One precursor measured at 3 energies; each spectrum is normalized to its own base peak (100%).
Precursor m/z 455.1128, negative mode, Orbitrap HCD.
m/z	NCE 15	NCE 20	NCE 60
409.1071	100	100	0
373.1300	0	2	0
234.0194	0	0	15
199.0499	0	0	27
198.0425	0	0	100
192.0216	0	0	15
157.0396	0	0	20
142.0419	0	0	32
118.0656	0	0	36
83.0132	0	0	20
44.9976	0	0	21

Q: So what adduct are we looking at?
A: [M+HCOO]-
Q: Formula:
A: C21H19ClN4O3
Q: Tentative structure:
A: CC(=O)Nc1cccc(C(C)=NNC(=O)c2c(-c3ccccc3Cl)noc2C)c1
